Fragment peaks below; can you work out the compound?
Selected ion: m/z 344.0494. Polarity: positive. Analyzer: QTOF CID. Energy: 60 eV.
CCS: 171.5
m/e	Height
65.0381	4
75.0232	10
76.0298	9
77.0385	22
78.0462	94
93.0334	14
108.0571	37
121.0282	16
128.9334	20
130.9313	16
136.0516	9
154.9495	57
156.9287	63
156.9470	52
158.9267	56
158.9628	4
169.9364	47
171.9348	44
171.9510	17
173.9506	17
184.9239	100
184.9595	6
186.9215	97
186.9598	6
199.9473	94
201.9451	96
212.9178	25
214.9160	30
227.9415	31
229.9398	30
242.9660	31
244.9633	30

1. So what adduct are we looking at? [M+H]+
2. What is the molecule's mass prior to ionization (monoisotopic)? 343.0419
3. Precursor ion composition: C14H19BrNO4+
4. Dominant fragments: 242.9660 C9H8BrO3+; 199.9473 C7H5BrO2+; 171.9510 C6H5BrO+; 169.9364 C6H3BrO+; 154.9495 C6H4Br+; 108.0571 C7H8O+; 93.0334 C6H5O+; 77.0385 C6H5+
5. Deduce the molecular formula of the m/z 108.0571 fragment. C7H8O+
6. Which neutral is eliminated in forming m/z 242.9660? C5H11NO
7. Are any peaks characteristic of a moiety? 77.0385 = phenyl
8. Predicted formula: C14H18BrNO4
9. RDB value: 6
10. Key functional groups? amide; methoxy; benzene ring; aryl bromide
11. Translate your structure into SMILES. COc1cc(Br)c(OC)c(C(=O)NCC2CCCO2)c1
